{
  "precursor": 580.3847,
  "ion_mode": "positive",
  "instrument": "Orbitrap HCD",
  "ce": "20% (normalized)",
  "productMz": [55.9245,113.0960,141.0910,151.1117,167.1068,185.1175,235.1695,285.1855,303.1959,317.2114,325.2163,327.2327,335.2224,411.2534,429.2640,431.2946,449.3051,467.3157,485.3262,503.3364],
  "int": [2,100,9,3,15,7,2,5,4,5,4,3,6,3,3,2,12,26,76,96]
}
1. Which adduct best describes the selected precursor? [M+NH4]+
2. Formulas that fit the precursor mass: C32H50O8 (+0.5 ppm), C20H51ClN10O4S (+0.8 ppm), C27H53F3O6S (-1.1 ppm); 91 CHNOPSFCl formulas within 5 ppm
3. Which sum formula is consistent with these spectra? C32H50O8
4. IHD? 8
5. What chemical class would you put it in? Cucurbitacins
6. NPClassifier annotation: Terpenoids / Triterpenoids
7. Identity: Cucurbitacin IIa
8. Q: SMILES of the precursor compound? CC(=O)OC(C)(C)CCC(=O)C(C)(O)C1C(O)CC2(C)C3CC=C4C(CC(O)C(O)C4(C)C)C3(C)C(=O)CC12C
9. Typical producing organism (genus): Hemsleya
